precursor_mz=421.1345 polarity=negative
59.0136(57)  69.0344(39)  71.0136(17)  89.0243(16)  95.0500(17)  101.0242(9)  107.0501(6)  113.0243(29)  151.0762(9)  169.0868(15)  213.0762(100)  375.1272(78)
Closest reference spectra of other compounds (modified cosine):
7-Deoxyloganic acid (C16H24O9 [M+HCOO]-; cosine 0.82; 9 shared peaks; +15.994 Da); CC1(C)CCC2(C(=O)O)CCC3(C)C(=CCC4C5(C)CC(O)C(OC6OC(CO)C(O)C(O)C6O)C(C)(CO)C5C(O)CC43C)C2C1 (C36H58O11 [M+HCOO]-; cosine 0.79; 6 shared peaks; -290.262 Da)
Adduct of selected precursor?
[M+HCOO]-
Formula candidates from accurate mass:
C15H25ClF4N2S (0.0 ppm), C16H24O10 (-1.7 ppm), C13H21F5N4OS (+1.8 ppm), C12H27Cl2FN6S (-4.3 ppm), C11H26FN4O5PS (+4.6 ppm); 58 CHNOPSFCl formulas within 5 ppm
Best-fit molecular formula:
C16H24O10
Can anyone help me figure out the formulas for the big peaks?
213.0762 C10H13O5-, 113.0243 C5H5O3-, 95.0500 C6H7O-, 69.0344 C4H5O-, 59.0136 C2H3O2-
Compound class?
Lipids and lipid-like molecules > Prenol lipids > Terpene glycosides
Biosynthetic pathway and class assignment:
Terpenoids / Monoterpenoids
State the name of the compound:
Loganic acid
Q: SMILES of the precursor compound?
CC1C(O)CC2C(C(=O)O)=COC(OC3OC(CO)C(O)C(O)C3O)C21
In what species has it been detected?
Strychnos lucida, Strychnos nux-vomica, Strychnos axillaris, among others
MS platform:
Orbitrap ID-X, MSn scans merged into one pseudo-MS2
Which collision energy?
merged NCE 15/20/40/60
